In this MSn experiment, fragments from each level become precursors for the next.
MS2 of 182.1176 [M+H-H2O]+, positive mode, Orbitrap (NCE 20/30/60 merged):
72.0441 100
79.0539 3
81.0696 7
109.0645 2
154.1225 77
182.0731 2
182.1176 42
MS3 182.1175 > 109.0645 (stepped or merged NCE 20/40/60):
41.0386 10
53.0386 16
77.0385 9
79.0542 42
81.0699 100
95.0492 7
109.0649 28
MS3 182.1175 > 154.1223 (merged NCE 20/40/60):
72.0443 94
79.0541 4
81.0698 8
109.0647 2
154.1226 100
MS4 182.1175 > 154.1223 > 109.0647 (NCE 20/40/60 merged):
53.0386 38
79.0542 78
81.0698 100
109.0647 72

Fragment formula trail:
C10H16NO2+ -(C3H7NO)-> C7H9O+
C10H16NO2+ -(CO)-> C9H16NO+ -(C2H7N)-> C7H9O+
Composition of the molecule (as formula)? C10H17NO3. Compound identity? 4-(dimethylcarbamoyl)cyclohexane-1-carboxylic acid. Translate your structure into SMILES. CN(C)C(=O)C1CCC(C(=O)O)CC1.
